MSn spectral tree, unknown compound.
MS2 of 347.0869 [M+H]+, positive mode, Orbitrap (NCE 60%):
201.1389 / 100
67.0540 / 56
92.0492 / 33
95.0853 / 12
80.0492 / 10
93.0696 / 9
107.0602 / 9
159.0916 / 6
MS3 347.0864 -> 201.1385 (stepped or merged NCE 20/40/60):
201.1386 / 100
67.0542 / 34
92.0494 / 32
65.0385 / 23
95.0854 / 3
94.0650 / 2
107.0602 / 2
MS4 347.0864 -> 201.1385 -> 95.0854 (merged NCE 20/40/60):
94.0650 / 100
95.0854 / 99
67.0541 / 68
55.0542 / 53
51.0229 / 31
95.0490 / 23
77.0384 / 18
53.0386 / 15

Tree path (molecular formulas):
C16H20BrN4+ -(C3H3BrN2)-> C13H17N2+ -(C6H6N2)-> C7H11+
{"formula": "C16H19BrN4", "smiles": "c1cc(CN2C3CCC2CC(n2cc(Br)cn2)C3)ccn1"}
